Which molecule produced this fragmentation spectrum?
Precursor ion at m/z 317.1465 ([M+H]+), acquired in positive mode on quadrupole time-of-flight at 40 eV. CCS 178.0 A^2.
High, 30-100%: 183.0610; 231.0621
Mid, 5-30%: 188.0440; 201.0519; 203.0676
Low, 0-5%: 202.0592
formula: C18H18F2N2O
smiles: Cc1cc(F)ccc1-c1ccc(C(=O)N2CCC(N)C2)cc1F
